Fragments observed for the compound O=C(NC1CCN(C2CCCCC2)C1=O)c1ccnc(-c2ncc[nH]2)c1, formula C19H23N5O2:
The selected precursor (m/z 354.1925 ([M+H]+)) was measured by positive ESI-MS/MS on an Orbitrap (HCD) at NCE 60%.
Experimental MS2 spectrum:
Big peaks [over 30%] | 84.0442 [C4H6NO+], 144.0554 [C8H6N3+]
Mid-size peaks [5 to 30%] | 55.0542 [C4H7+], 83.0854 [C6H11+], 117.0446 [C7H5N2+], 171.0665 [C9H7N4+], 172.0505 [C9H6N3O+], 187.0978 [C10H11N4+], 215.0928 [C11H11N4O+]
Small peaks [up to 5%] | 56.0494 [C3H6N+], 112.1119 [C7H14N+]
